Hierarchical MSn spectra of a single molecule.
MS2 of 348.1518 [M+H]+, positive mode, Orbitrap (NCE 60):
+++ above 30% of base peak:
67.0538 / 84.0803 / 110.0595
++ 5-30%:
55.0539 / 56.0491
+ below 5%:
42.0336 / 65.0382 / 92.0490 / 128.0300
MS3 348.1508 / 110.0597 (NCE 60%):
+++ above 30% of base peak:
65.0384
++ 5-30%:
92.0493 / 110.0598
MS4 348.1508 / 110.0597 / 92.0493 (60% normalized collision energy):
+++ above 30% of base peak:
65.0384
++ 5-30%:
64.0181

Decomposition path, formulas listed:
C18H20F2N3O2+, minus C12H12F2N2O gives C6H8NO+, minus H2O gives C6H6N+
FORMULA: C18H19F2N3O2
SMILES: Cc1cccc(OC2CCN(C(=O)Nc3c(F)cccc3F)CC2)n1
